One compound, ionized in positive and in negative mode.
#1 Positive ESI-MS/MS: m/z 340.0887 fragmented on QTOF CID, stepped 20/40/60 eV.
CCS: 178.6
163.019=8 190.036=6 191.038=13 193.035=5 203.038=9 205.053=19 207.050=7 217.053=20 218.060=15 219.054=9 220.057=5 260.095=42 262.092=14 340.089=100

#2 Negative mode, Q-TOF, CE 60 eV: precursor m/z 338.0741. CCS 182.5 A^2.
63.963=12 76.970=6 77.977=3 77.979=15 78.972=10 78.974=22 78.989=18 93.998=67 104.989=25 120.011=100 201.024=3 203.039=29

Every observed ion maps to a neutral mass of 339.0814 from 340.0887 as [M+H]+, 339.0814 from 338.0741 as [M-H]-.
{"formula": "C15H18ClN3O2S", "fragments": "from the [M-H]- precursor, 203.039 C11H8ClN2-; 120.011 C3H6NO2S-; 104.989 C2H3NO2S-; 93.998 CH4NO2S-; 78.974 HNO2S-", "smiles": "CS(=O)(=O)NC1CCN(c2ccnc3cc(Cl)ccc23)CC1"}
